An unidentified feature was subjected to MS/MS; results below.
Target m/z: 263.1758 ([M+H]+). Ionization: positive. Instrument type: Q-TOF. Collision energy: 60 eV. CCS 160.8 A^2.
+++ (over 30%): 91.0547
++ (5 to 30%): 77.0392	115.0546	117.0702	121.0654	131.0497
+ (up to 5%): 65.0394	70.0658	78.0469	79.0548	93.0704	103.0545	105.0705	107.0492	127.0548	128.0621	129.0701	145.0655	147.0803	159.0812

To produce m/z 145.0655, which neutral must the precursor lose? C5H14N2O
Molecular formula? C15H22N2O2
What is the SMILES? c1(OC)ccccc1CC1CCCN1C(=O)NCC
